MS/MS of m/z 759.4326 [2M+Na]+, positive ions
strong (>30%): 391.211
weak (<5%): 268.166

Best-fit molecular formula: C21H28N4O2
Instrument: Bruker timsTOF Pro 2
Collision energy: 40 eV
Collision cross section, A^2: 286.0
